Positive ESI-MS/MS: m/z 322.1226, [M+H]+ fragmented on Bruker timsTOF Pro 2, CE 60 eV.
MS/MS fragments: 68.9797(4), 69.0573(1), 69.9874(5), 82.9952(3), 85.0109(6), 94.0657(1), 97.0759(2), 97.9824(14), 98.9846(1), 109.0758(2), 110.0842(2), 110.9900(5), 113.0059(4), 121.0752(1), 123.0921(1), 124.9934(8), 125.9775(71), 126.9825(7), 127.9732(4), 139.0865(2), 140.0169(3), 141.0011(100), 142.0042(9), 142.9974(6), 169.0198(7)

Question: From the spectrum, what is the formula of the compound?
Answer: C15H19N3O3S
Question: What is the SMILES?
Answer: COc1ccsc1C(=O)N1CCOCC1c1c(C)n[nH]c1C
